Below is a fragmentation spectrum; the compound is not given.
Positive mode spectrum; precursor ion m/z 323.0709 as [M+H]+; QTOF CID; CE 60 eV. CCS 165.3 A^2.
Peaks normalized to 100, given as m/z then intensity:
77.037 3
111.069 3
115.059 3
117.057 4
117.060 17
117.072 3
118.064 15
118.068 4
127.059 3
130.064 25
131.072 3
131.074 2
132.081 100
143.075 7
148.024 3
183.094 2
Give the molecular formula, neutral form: C14H14N2O5S. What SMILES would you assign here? S(=O)(=O)(Cc1ccon1)N1CCC(C(=O)O)c2ccccc21. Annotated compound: 1-[(1,2-oxazol-3-yl)methanesulfonyl]-1,2,3,4-tetrahydroquinoline-4-carboxylic acid.
